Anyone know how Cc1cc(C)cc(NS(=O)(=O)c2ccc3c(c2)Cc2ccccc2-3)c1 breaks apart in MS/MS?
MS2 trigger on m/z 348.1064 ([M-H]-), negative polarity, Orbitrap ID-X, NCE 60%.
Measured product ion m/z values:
ProductMz;Intensity (%);ion
284.144;100;
120.081;93;C8H10N-
119.074;42;C8H9N-
282.129;20;
181.065;16;
283.137;12;
179.073;11;
146.061;7;
348.107;6;
165.070;4;C13H9-
131.037;4;
179.087;3;
164.063;3;C13H8-
180.058;3;
180.081;2;
